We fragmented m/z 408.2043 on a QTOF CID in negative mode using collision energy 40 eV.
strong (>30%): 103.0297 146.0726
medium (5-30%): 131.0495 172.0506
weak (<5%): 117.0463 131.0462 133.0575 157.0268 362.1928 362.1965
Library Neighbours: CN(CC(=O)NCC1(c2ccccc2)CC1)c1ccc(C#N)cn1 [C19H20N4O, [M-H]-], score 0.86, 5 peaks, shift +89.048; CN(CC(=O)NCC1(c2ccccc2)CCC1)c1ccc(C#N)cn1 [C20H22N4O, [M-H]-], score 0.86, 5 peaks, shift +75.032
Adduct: [M+HCOO]-
Candidate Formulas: C13H27ClFN9 (-0.3 ppm), C21H25N5O (+0.5 ppm), C21H33NS2 (+1.8 ppm), C20H29NO5 (+4.2 ppm), C17H33NO5S (-5.1 ppm); 32 CHNOPSFCl formulas within 10 ppm
Formula: C21H25N5O
Precursor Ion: C22H26N5O3-
Fragments: 172.0506 C9H6N3O-, 146.0726 C8H8N3-, 103.0297 C6H3N2-
Smiles: C(=O)(CN(C)c1ccc(C#N)cn1)NC1CCN(Cc2ccccc2)CC1
